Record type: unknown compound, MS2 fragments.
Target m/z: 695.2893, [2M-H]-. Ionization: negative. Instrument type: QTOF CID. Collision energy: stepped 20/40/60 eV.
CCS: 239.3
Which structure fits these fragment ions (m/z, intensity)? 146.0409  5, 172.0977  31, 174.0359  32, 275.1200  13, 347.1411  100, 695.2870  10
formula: C18H21FN2O4
groups: carboxylic acid; amide; benzene ring; indole; aryl fluoride
smiles: O=C(O)CCN(CC1CCCO1)C(=O)Cc1c[nH]c2ccc(F)cc12
name: 3-[2-(5-fluoro-1H-indol-3-yl)-N-[(oxolan-2-yl)methyl]acetamido]propanoic acid
